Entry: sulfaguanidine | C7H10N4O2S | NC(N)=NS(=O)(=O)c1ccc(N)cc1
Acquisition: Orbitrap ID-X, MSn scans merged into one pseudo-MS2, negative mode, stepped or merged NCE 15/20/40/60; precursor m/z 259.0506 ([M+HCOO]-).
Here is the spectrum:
44.998 9
61.970 11
63.962 7 O2S-
77.965 4
78.973 30
79.981 32
171.023 100
213.045 65 C7H9N4O2S-
